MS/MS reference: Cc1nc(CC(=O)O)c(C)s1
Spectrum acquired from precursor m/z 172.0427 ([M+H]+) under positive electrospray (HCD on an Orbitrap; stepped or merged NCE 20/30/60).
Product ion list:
[m/z 126.0369: 100 / m/z 85.0103: 63 / m/z 44.9792: 20 / m/z 172.0427: 18 / m/z 58.9948: 3]
